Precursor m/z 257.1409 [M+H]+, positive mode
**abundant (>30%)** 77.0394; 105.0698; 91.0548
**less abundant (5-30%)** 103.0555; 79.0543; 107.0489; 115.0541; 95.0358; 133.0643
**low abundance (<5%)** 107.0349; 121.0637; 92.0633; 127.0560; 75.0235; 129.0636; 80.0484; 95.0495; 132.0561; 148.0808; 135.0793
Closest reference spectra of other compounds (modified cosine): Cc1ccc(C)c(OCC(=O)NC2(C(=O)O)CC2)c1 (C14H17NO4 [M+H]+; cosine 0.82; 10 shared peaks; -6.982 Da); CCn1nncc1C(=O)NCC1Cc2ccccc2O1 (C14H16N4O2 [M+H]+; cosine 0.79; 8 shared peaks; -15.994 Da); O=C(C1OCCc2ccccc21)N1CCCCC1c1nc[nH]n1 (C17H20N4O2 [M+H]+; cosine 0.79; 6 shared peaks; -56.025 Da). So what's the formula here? C14H16N4O. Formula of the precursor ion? C14H17N4O+. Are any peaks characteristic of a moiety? 77.0394 = phenyl. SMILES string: Cc1ccc(OCCCn2cnc(C#N)n2)cc1C. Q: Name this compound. 1-[3-(3,4-dimethylphenoxy)propyl]-1H-1,2,4-triazole-3-carbonitrile. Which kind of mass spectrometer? Bruker timsTOF Pro 2. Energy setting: 60 eV.
